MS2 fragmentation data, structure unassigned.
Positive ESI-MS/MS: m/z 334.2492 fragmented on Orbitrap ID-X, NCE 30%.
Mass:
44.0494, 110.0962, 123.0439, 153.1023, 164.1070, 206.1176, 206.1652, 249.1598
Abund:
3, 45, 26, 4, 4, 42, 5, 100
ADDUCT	[M+H]+
NEUTRAL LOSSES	C5H11N (piperidine) to 249.1598
FORMULA	C19H31N3O2
SMILES	Cc1cc(C)c(C(=O)NCC2(N3CCCCC3)CCN(C)CC2)o1
